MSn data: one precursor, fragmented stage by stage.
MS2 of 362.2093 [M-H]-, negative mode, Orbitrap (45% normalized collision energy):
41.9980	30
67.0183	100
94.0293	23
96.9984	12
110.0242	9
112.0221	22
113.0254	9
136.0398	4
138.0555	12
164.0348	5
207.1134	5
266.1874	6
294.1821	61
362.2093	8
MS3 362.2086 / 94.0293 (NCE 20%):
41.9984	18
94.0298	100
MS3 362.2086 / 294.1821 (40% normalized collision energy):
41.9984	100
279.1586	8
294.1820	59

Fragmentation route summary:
C19H28N3O4-, minus C14H24N2O3 gives C5H4NO-
C19H28N3O4-, minus C4H4O gives C15H24N3O3-
1. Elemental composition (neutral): C19H29N3O4
2. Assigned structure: CC(NC(=O)c1ccoc1)C(=O)NCC1(N2CCOCC2)CCCCC1
